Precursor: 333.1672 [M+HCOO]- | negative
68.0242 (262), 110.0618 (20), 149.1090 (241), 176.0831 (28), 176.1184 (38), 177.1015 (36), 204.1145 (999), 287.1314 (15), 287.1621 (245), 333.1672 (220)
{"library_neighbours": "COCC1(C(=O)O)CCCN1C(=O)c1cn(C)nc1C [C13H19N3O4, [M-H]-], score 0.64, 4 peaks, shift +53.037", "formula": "C14H20N6O", "groups": "alcohol, pyrrolidine, pyrimidine", "smiles": "c1cc(N2CCC(O)(Cn3ccnn3)C2)nc(C(C)C)n1", "name": "1-[2-(propan-2-yl)pyrimidin-4-yl]-3-[(1H-1,2,3-triazol-1-yl)methyl]pyrrolidin-3-ol", "instrument": "Bruker timsTOF Pro 2", "collision_energy": "20/40/60 eV combined", "ccs": "195.7"}
